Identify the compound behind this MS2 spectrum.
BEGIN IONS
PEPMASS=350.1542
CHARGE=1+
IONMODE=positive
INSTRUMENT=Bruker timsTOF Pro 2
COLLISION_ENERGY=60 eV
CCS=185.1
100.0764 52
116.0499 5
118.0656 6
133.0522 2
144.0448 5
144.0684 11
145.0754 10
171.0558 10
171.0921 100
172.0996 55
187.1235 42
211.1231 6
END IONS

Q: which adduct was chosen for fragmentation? [M+H]+. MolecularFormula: C17H23N3O3S. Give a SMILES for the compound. CNC(=O)CCCS(=O)(=O)c1nccn1-c1ccc(C(C)C)cc1.
